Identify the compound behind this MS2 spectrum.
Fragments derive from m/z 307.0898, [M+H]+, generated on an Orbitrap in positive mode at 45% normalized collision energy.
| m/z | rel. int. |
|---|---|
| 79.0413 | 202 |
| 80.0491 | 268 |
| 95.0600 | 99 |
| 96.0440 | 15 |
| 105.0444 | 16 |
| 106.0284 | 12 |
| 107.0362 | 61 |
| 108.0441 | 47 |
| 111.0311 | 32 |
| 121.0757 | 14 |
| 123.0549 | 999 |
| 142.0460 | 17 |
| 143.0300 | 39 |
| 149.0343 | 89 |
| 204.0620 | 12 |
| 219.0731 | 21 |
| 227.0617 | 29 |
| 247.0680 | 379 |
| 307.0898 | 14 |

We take [M+H]+, so the intact neutral weighs 307.0898 - 1.0073 = 306.0825 Da.
Taking C15H12F2N2O3 from the 27 candidates at 5 ppm (+3.0 ppm error, RDBE 10).
Interpretation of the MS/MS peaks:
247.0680 C13H9F2N2O+, loss of acetic acid (C2H4O2)
123.0549 C6H7N2O+, loss of C9H6F2O2
108.0441 C6H6NO+, loss of C9H7F2NO2
107.0362 C6H5NO+, loss of C9H8F2NO2
95.0600 C5H7N2+, loss of C10H6F2O3
80.0491 C5H6N+, loss of C10H7F2NO3
79.0413 C5H5N+, loss of C10H8F2NO3
Substructures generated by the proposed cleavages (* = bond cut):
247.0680 *C(NC(=O)c1ccncc1)c1ccc(F)cc1F
123.0549 *NC(=O)c1ccncc1
108.0441 *C(=O)c1ccncc1
107.0362 *C(=O)c1ccncc1
The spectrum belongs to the C15H12F2N2O3 compound O=C(O)CC(NC(=O)c1ccncc1)c1ccc(F)cc1F.
Similar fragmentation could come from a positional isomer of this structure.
